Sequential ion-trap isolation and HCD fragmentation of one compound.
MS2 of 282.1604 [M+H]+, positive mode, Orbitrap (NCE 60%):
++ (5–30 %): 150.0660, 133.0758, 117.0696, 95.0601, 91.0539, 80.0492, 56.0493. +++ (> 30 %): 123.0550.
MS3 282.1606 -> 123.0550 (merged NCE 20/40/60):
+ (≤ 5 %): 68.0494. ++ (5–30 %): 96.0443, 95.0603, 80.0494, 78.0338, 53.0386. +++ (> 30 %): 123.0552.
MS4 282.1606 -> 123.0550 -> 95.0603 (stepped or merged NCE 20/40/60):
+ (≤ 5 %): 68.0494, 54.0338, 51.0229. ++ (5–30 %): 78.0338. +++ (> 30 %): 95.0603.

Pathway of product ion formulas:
C17H20N3O+ -(C11H13N)-> C6H7N2O+ -(CO)-> C5H7N2+
1. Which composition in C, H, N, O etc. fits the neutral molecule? C17H19N3O
2. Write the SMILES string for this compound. NC(=O)c1cnccc1N1CCC(c2ccccc2)CC1
